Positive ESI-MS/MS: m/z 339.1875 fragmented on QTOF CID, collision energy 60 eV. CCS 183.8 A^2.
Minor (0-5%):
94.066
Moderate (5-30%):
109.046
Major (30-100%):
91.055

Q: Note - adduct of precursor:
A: [M+H]+
Q: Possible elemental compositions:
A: C21H23FN2O (+2.3 ppm), C11H24F2N8S (-3.1 ppm), C13H22N8O3 (-3.7 ppm), C16H32ClO3P (+7.3 ppm); 34 CHNOPSFCl formulas within 10 ppm
Q: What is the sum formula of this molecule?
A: C21H23FN2O
Q: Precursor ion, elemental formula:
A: C21H24FN2O+
Q: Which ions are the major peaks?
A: 109.046 C7H6F+
Q: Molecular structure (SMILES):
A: O=C(NCc1cccc(F)c1)C1C2CC1CN(Cc1ccccc1)C2
Q: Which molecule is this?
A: 3-benzyl-N-[(3-fluorophenyl)methyl]-3-azabicyclo[3.1.1]heptane-6-carboxamide
